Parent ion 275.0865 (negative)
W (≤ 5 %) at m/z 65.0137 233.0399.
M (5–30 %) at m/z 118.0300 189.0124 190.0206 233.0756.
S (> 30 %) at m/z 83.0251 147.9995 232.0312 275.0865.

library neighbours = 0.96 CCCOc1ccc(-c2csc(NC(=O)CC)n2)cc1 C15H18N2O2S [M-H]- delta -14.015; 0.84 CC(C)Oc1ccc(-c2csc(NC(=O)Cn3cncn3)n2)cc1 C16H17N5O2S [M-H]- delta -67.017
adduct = [M-H]-
formula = C14H16N2O2S
fragments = 233.0756 C12H13N2OS-, 233.0399 C11H9N2O2S-, 232.0312 C11H8N2O2S-, 190.0206 C9H6N2OS-, 189.0124 C9H5N2OS-
groups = amide, benzene ring, thiazole
smiles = CC(=O)Nc1nc(-c2ccc(OCCC)cc2)cs1
instrument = Bruker timsTOF Pro 2
collision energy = 20/40/60 eV combined
ccs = 172.8
